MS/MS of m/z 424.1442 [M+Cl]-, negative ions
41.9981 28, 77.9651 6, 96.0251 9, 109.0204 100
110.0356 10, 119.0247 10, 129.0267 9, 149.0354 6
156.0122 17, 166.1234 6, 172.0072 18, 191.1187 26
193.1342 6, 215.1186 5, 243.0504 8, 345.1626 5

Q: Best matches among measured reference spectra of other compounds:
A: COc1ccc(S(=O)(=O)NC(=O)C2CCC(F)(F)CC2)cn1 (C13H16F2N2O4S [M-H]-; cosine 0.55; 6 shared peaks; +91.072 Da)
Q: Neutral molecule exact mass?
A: 389.1762
Q: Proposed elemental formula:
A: C17H25F2N3O5
Q: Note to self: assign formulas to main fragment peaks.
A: 345.1626 C16H23F2N2O4-, 149.0354 C7H5N2O2-, 129.0267 C5H3F2N2-, 119.0247 C6H3N2O-, 110.0356 C4H4N3O-, 41.9981 CNO-
Q: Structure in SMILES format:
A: CCCC(CCC)C(=O)Nc1ccn(C2OC(CO)C(O)C2(F)F)c(=O)n1
Q: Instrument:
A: Orbitrap ID-X
Q: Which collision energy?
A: 60% (normalized)
